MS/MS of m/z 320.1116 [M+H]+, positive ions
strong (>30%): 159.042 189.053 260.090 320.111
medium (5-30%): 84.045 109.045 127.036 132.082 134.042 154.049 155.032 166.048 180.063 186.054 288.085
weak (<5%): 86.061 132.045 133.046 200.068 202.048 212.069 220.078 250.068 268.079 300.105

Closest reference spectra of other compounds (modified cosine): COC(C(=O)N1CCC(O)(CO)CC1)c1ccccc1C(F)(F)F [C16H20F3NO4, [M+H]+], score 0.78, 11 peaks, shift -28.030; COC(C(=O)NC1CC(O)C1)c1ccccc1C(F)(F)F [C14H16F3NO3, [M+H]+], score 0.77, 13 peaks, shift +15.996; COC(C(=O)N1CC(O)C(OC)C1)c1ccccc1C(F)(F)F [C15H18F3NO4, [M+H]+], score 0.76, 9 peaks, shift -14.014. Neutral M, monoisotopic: 319.1031. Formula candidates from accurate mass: C15H12F3N5 (-0.5 ppm), C14H16F3NO4 (+3.7 ppm), C10H15F2N7OS (+5.1 ppm), C9H14F5N5O2 (-7.7 ppm), C7H22ClN7OS2 (+8.6 ppm); 56 CHNOPSFCl formulas within 10 ppm. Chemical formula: C14H16F3NO4. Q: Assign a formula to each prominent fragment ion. 288.085 C13H13F3NO3+; 260.090 C12H13F3NO2+; 189.053 C9H8F3O+; 159.042 C8H6F3+; 154.049 C7H8NO3+. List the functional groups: amide, alcohol, methoxy, benzene ring, trifluoromethyl. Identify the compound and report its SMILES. COC(C(=O)NC1COCC1O)c1ccccc1C(F)(F)F. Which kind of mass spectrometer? Bruker timsTOF Pro 2. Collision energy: 20/40/60 eV combined. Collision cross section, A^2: 162.3.
